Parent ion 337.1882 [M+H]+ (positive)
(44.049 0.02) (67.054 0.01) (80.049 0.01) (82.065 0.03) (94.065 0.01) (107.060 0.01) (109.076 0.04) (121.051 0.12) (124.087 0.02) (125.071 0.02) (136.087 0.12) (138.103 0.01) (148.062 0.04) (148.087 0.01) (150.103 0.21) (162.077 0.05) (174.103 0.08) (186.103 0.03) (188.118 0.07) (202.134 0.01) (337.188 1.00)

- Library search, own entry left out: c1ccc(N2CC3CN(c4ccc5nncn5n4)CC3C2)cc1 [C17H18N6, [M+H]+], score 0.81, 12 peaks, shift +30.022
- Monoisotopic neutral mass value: 336.1811
- Suggest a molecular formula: C17H20N8
- Which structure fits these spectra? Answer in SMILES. Cc1cc(C)nc(N2CC3CN(c4ccc5nncn5n4)CC3C2)n1
- Name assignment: 4,6-dimethyl-2-(5-{[1,2,4]triazolo[4,3-b]pyridazin-6-yl}-octahydropyrrolo[3,4-c]pyrrol-2-yl)pyrimidine
- Which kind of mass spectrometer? Orbitrap ID-X
- Collision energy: NCE 20/60 merged
